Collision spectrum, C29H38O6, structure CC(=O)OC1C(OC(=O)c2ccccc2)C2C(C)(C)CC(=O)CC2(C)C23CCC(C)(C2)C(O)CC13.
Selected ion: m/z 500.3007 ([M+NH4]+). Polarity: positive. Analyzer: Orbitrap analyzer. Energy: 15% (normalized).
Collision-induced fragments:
105.033, 9; 217.159, 3;
283.206, 29; 301.217, 100;
361.238, 56; 423.254, 5;
483.274, 6
